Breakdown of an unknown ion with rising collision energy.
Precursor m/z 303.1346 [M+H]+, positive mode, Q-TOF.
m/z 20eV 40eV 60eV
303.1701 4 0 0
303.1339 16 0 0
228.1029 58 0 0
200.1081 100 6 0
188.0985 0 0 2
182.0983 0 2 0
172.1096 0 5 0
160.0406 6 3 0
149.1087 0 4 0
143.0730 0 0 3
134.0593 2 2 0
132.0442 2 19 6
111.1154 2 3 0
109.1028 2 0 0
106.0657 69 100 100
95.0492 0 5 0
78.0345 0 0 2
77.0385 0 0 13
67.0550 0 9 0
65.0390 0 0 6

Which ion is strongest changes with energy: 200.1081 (C13H14NO+) at the low end, 106.0657 (C7H8N+) at the high end.
Which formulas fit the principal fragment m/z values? 228.1029 C14H14NO2+; 200.1081 C13H14NO+; 132.0442 C8H6NO+; 106.0657 C7H8N+; 77.0385 C6H5+. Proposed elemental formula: C16H18N2O4. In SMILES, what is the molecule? O=C(O)CNC(=O)Cc1ccc(NC(=O)C2CC=CC2)cc1. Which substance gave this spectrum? 2-{2-[4-(cyclopent-3-ene-1-amido)phenyl]acetamido}acetic acid.
